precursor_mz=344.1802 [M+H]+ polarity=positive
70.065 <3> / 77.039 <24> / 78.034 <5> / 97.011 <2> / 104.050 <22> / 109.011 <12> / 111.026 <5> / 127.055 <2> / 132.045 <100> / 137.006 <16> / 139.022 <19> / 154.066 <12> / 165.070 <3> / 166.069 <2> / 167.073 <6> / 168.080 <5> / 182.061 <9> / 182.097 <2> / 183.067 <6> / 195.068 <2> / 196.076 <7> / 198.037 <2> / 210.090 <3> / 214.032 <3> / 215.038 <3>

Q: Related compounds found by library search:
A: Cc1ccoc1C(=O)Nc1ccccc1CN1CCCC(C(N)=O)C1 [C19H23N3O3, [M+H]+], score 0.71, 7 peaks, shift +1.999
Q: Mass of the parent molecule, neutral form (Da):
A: 343.1718
Q: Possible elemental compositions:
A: C13H24F3N3O4 (+3.0 ppm), C19H25N3OS (+3.2 ppm), C21H23F2NO (-5.4 ppm), C15H31ClFNO2S (-5.5 ppm); 43 CHNOPSFCl formulas within 10 ppm
Q: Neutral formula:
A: C19H25N3OS
Q: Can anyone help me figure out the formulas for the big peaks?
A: 132.045 C8H6NO+; 104.050 C7H6N+; 77.039 C6H5+
Q: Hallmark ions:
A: 77.039 = phenyl
Q: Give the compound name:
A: 3-ethyl-N-{3-[(4-methylpiperazin-1-yl)methyl]phenyl}thiophene-2-carboxamide
Q: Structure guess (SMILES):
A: CCc1ccsc1C(=O)Nc1cccc(CN2CCN(C)CC2)c1
Q: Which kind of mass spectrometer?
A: Bruker timsTOF Pro 2
Q: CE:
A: 60 eV
Q: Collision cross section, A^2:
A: 183.6
